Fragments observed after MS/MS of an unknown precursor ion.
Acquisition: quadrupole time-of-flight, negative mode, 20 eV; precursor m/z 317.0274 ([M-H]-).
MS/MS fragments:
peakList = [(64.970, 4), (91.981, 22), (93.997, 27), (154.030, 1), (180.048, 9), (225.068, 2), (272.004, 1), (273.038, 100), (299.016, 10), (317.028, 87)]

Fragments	299.016 C11H11N2O4S2-, 273.038 C10H13N2O3S2-, 180.048 C9H10NOS-, 93.997 CH4NO2S-, 91.981 CH2NO2S-, 64.970 HO2S-
Formula	C11H14N2O5S2
Rdbe	6
Smiles	CNS(=O)(=O)c1csc(C(=O)N2CCCC2C(=O)O)c1
